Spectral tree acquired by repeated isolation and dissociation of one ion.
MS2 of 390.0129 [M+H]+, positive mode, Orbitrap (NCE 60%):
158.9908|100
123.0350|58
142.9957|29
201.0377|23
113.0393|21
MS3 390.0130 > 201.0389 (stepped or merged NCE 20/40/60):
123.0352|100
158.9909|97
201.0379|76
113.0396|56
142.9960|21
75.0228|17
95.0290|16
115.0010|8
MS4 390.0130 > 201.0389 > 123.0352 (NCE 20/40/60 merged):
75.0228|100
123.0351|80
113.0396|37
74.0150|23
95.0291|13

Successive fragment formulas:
C16H15Cl2FNO3S+ -(C7H5Cl2NO)-> C9H10FO2S+
{"formula": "C16H14Cl2FNO3S", "smiles": "O=C(CCCS(=O)(=O)c1ccc(F)cc1)Nc1cccc(Cl)c1Cl"}
